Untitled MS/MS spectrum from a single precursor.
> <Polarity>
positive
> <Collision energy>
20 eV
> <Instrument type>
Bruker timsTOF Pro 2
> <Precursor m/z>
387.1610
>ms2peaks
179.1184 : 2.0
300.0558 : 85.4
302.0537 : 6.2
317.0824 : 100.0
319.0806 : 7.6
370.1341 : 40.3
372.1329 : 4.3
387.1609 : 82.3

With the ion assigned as [M+H]+, the free molecule has mass 387.1610 - 1.0073 = 386.1537.
For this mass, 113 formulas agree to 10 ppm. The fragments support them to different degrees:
C18H28ClN2O3P +2.9 ppm, 94%
C12H21F3N6O5 +3.0 ppm, 94%
C18H22N6O2S +3.2 ppm, 94%
Fragment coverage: C18H22N6O2S equals C12H21F3N6O5. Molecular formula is C18H22N6O2S (+3.2 ppm, RDBE 11).
Breaking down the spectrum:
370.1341 C18H20N5O2S+, loss of ammonia (H3N)
317.0824 C13H13N6O2S+, loss of C5H10
300.0558 C13H10N5O2S+, loss of C5H13N
Candidate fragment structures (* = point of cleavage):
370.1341 *C(=O)c1cc(-c2csc(NC(=O)c3cc(C)nn3C(CC)CC)n2)c[nH]1
317.0824 *n1nc(C)cc1C(=O)Nc1nc(-c2c[nH]c(C(N)=O)c2)cs1
300.0558 *C(=O)c1cc(-c2csc(NC(=O)c3cc(C)nn3*)n2)c[nH]1
Structure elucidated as CCC(CC)n1nc(C)cc1C(=O)Nc1nc(-c2c[nH]c(C(N)=O)c2)cs1; its formula is C18H22N6O2S.
